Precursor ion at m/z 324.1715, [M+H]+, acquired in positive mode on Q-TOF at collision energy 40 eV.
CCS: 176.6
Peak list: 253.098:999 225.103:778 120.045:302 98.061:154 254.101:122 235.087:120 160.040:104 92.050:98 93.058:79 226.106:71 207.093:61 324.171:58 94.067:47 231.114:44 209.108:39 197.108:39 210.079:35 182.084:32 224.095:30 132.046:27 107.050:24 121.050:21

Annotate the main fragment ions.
253.098 C15H13N2O2+; 235.087 C15H11N2O+; 225.103 C14H13N2O+; 120.045 C7H6NO+; 98.061 C5H8NO+
Neutral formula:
C19H21N3O2
RDBE:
11
Structural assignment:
N(C(=O)c1ccnc(C)c1)c1cccc(C(=O)N2CCCC2)c1C
